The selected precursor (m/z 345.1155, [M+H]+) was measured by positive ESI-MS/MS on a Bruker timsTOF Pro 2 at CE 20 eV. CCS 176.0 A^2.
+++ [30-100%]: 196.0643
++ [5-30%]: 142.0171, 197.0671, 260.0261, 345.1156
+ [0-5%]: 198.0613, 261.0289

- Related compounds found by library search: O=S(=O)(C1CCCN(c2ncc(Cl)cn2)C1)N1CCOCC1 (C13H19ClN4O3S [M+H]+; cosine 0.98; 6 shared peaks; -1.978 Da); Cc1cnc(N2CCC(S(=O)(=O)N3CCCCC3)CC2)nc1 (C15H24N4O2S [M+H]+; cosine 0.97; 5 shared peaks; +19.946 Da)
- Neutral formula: C14H21ClN4O2S
- Label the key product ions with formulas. 260.0261 C9H11ClN3O2S+; 196.0643 C9H11ClN3+; 142.0171 C5H5ClN3+
- Connectivity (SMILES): N1(S(=O)(=O)C2CCN(c3ncc(Cl)cn3)CC2)CCCCC1
